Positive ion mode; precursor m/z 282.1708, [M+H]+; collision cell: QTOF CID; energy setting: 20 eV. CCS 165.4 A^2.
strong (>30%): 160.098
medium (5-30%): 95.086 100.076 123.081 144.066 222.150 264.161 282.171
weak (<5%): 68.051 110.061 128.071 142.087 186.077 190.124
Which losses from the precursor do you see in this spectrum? H2O (water) to 264.161; C2H4O2 (acetic acid) to 222.150
Anyone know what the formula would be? C15H23NO4
What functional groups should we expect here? carboxylic acid, amide, methoxy, pyrrolidine
State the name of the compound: 2-{1-[2-(cyclohex-1-en-1-yl)acetyl]-4-methoxypyrrolidin-2-yl}acetic acid
Structure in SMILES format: COC1CC(CC(=O)O)N(C(=O)CC2=CCCCC2)C1
